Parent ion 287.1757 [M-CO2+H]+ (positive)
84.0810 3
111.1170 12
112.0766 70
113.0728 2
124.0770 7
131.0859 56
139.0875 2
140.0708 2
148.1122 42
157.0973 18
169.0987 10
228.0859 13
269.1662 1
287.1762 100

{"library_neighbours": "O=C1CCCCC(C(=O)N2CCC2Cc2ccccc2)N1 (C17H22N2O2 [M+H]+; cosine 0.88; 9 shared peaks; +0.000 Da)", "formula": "C18H22N2O4", "smiles": "Cc1noc(C(C)C)c1C(=O)NCC(C)(C(=O)O)c1ccccc1", "instrument": "Bruker timsTOF Pro 2", "collision_energy": "20 eV", "ccs": "165.7"}
